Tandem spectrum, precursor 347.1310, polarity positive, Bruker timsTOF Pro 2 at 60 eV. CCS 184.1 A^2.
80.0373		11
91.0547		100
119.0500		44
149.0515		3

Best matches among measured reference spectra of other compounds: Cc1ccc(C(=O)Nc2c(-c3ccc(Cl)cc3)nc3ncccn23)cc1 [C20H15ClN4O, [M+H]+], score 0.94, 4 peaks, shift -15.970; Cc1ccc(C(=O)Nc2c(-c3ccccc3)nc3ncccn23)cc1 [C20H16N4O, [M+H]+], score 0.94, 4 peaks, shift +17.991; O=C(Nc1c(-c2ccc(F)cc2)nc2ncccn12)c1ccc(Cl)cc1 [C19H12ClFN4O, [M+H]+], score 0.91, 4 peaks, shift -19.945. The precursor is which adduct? [M+H]+. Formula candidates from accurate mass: C10H24FN4O4PS (-0.8 ppm), C20H15FN4O (+2.1 ppm), C11H18F4N4O4 (-7.8 ppm), C18H25Cl2FO (-8.5 ppm), C14H20ClFN4O3 (+8.5 ppm); 83 CHNOPSFCl formulas within 10 ppm. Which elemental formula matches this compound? C20H15FN4O. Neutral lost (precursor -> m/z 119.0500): C12H9FN4. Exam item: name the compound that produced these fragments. N-[2-(4-fluorophenyl)imidazo[1,2-a]pyrimidin-3-yl]-4-methylbenzamide. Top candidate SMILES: Cc1ccc(C(=O)Nc2c(-c3ccc(F)cc3)nc3ncccn23)cc1.
